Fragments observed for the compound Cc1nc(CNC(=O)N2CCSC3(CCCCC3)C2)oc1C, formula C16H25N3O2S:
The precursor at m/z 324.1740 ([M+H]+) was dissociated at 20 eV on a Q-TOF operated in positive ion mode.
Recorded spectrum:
| m/z | rel. int. | ion |
|---|---|---|
| 153.066 | 999 | C7H9N2O2+ |
| 172.116 | 649 | C9H18NS+ |
| 324.174 | 293 | C16H26N3O2S+ |
| 110.060 | 190 | C6H8NO+ |
| 198.095 | 38 | C10H16NOS+ |
| 174.112 | 35 |  |
| 95.086 | 21 | C7H11+ |
